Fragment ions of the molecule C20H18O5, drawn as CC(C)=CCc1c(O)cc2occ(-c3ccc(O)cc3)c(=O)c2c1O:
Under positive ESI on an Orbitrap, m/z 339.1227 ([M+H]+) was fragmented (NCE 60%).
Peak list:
55.0178 3, 119.0491 4, 121.0283 14, 137.0234 4, 141.0182 9, 165.0183 23, 183.0289 15, 229.0495 2 [C13H9O4+], 255.0653 7 [C15H11O4+], 283.0604 100 [C16H11O5+]
